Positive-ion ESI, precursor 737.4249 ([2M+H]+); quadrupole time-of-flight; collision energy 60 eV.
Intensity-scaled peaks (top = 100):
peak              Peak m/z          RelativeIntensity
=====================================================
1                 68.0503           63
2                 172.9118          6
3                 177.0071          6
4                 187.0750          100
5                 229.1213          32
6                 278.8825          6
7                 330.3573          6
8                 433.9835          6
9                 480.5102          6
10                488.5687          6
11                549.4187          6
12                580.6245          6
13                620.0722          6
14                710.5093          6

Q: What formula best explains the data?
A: C22H28N2O3
Q: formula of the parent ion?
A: C44H57N4O6+
Q: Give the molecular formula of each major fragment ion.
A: 229.1213 C15H17O2+, 187.0750 C12H11O2+, 68.0503 C4H6N+
Q: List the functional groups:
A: amide, benzene ring
Q: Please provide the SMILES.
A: Cc1noc(C)c1CN(C)C(=O)C1CC12CCOc1ccc(C(C)C)cc12
